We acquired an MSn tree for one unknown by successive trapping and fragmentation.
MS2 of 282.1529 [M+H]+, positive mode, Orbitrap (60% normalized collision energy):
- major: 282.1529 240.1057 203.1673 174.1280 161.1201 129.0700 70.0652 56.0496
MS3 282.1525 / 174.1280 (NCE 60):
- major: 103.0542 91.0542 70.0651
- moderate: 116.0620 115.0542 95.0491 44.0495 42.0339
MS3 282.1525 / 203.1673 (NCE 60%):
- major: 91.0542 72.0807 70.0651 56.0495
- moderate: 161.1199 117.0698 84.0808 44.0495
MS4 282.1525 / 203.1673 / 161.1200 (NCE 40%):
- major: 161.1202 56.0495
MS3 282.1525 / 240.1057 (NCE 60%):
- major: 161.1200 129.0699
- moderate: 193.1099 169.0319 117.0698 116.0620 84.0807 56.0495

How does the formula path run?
C15H24NO2S+, minus C3H8O2S gives C12H16N+
C15H24NO2S+, minus CH3O2S gives C14H21N+, minus C3H6 gives C11H15N+
C15H24NO2S+, minus C3H6 gives C12H18NO2S+
formula: C15H23NO2S
class: Phenylpiperidines
name: Pridopidine
smiles: CCCN1CCC(c2cccc(S(C)(=O)=O)c2)CC1
